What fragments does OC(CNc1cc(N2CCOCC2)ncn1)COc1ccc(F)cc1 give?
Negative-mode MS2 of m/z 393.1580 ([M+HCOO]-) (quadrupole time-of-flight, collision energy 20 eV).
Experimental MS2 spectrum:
111.0253	100	C6H4FO-
347.1529	61	C17H20FN4O3-
235.1201	16	C11H15N4O2-
CCS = 193.7
